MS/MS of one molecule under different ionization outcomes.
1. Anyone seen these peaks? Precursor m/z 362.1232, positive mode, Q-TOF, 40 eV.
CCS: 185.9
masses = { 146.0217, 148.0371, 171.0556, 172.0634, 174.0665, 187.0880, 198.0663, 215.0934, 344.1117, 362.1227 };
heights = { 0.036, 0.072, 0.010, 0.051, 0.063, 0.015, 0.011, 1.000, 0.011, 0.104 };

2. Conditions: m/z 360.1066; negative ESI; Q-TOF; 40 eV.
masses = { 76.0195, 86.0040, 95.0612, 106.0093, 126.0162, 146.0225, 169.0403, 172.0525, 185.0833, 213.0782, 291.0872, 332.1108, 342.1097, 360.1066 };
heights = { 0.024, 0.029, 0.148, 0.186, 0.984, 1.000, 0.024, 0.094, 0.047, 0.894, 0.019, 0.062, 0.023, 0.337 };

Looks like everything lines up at 361.1159 from 362.1232 as [M+H]+; 361.1139 from 360.1066 as [M-H]- neutral.
FORMULA: C17H14F3N5O
FRAGMENTS: from the [M-H]- precursor, 213.0782 C11H9N4O-; 146.0225 C6H3F3N-; 126.0162 C6H2F2N-; 106.0093 C6HFN-; 95.0612 C5H7N2-
NAME: N-[6-(3,5-dimethyl-1H-pyrazol-1-yl)pyridin-3-yl]-5-(trifluoromethyl)pyridine-2-carboxamide
SMILES: Cc1cc(C)n(-c2ccc(NC(=O)c3ccc(C(F)(F)F)cn3)cn2)n1
